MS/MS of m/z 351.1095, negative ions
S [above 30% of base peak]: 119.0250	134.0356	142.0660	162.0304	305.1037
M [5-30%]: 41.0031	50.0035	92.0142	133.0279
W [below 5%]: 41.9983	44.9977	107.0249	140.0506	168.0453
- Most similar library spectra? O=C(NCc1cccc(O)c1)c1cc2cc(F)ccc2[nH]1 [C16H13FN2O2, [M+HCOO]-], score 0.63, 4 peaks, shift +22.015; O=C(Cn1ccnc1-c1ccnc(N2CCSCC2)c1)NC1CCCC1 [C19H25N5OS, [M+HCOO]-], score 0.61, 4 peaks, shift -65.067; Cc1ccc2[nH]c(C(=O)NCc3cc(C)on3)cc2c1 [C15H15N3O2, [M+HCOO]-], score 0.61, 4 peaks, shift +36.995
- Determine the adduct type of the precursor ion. [M+HCOO]-
- Molecular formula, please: C17H14N4O2
- Which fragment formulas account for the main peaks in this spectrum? 305.1037 C17H13N4O2-, 162.0304 C7H4N3O2-, 142.0660 C10H8N-, 134.0356 C6H4N3O-, 133.0279 C6H3N3O-, 92.0142 C5H2NO-
- Predicted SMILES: O=c1ccc(-c2noc(CCc3c[nH]c4ccccc34)n2)c[nH]1
- Substance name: 5-{5-[2-(1H-INDOL-3-YL)ETHYL]-1,2,4-OXADIAZOL-3-YL}-1,2-DIHYDROPYRIDIN-2-ONE
- Which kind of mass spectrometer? Orbitrap ID-X, MSn scans merged into one pseudo-MS2
- Collision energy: stepped or merged NCE 15/20/40/60
